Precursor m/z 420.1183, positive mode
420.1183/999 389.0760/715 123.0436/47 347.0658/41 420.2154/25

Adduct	[M+H]+
Neutral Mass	419.1115
Candidate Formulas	C20H19F2N3O3S (-1.2 ppm), C15H14FN9O5 (+2.0 ppm), C22H20ClF2NO3 (+2.5 ppm), C17H21Cl2F2N5O (+4.5 ppm); 100 CHNOPSFCl formulas within 5 ppm
Formula	C20H19F2N3O3S
Smiles	CNC(=O)CSc1ncc(-c2ccc(OC)cc2)n1-c1ccc(OC(F)F)cc1
Instrument	Orbitrap ID-X
Collision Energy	20% (normalized)
